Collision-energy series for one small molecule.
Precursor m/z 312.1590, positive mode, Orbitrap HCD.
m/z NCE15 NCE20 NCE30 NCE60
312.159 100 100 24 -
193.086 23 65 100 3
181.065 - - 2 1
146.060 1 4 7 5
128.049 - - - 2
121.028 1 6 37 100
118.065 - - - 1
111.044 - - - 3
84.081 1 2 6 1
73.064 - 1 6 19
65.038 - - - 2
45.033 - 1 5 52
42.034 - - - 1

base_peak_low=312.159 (C19H22NO3+); base_peak_high=121.028 (C7H5O2+)
Question: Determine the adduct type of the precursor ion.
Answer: [M+H]+
Question: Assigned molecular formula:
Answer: C19H21NO3
Question: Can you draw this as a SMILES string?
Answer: CCOCCOc1ccc(C(=O)N2CCc3ccccc32)cc1
